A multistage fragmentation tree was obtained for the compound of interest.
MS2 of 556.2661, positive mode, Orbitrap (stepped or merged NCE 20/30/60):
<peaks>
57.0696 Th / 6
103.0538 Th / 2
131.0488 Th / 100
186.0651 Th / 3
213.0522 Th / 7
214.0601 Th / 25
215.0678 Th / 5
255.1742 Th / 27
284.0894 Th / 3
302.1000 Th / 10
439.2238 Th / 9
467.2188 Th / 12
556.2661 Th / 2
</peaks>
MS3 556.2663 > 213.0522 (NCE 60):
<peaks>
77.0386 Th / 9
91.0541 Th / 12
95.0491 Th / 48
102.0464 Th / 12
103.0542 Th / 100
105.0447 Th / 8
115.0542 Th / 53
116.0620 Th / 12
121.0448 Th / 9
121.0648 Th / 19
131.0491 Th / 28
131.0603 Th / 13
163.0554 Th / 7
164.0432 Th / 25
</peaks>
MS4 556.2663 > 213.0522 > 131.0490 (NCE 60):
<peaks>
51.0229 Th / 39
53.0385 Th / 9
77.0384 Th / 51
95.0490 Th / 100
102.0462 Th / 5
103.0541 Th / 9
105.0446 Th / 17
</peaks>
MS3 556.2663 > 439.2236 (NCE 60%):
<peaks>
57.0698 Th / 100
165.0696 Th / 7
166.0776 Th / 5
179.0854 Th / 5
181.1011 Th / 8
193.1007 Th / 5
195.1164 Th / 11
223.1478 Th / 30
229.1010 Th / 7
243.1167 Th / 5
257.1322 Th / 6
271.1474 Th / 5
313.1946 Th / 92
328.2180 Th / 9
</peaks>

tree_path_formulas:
C32H37F3NO4+ -(C21H29NO3)-> C11H8F3O+ -(C2HF3)-> C9H7O+
Adduct	[M+H]+
Formula	C32H36F3NO4
Smiles	Cc1cc(OC(CCC(F)(F)F)c2ccc(C(=O)NCCC(=O)O)cc2)cc(C)c1-c1ccc(C(C)(C)C)cc1
Name	Adomeglivant
